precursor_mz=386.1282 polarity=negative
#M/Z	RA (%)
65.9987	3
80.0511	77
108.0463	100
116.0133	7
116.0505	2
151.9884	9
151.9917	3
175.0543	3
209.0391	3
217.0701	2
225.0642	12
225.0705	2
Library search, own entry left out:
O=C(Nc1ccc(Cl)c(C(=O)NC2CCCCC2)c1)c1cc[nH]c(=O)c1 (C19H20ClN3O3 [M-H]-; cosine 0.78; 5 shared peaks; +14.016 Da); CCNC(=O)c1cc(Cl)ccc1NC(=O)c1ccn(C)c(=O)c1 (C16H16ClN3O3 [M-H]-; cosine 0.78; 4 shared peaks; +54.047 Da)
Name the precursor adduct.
[M-H]-
Formula:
C20H22ClN3O3
Main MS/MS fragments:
116.0133 C7H2NO-; 108.0463 C6H6NO-; 80.0511 C5H6N-
Predicted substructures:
amide, benzene ring, pyridine, aryl chloride
What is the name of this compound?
N-[4-chloro-3-(cyclohexylcarbamoyl)phenyl]-1-methyl-2-oxo-1,2-dihydropyridine-4-carboxamide
Elucidated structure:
Cn1ccc(C(=O)Nc2ccc(Cl)c(C(=O)NC3CCCCC3)c2)cc1=O
Instrument:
Bruker timsTOF Pro 2
CE:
60 eV
Collision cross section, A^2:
204.4
